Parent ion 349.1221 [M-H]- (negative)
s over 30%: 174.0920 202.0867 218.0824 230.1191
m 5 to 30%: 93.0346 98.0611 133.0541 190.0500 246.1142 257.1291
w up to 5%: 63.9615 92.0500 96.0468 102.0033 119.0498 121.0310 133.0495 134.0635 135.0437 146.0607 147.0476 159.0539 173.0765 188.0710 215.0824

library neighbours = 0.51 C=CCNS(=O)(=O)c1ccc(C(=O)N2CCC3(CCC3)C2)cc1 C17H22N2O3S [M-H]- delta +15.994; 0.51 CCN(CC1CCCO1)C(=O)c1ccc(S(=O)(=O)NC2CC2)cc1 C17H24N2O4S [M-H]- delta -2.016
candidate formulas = C18H15FN6O (+0.7 ppm), C17H22N2O4S (-1.9 ppm), C15H19FN6OS (-8.9 ppm); 80 CHNOPSFCl formulas within 10 ppm
formula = C17H22N2O4S
fragments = 230.1191 C14H16NO2-, 202.0867 C12H12NO2-, 174.0920 C11H12NO-, 98.0611 C5H8NO-, 93.0346 C6H5O-
rdbe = 8
name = N-cyclopropyl-4-{8-oxa-5-azaspiro[3.5]nonane-5-carbonyl}benzene-1-sulfonamide
smiles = C1COCC2(CCC2)N1C(=O)c1ccc(S(=O)(=O)NC2CC2)cc1
instrument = Bruker timsTOF Pro 2
collision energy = 60 eV
ccs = 189.4
